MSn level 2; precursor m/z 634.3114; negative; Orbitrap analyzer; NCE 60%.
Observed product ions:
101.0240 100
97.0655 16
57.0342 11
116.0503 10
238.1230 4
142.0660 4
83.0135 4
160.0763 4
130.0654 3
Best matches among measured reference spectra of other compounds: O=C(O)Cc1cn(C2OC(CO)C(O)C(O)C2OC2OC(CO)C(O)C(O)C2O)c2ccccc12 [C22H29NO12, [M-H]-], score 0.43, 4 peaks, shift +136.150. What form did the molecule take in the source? [M+HCOO]-. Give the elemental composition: C34H43N3O6. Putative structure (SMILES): CC(=O)NC1CC(=O)C23C(=O)NC(Cc4c[nH]c5ccccc45)C2C(C)=C(C)C(O)C3C=CCC(C)C=C(C)C(O)C1O.
